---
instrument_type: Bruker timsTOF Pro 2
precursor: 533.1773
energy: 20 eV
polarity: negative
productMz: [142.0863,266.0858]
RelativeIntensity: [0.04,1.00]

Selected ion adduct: [2M-H]-. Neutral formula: C13H17NO3S. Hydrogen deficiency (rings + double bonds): 6. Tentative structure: C(CC(=O)O)C1CCN(C(=O)Cc2ccsc2)C1.
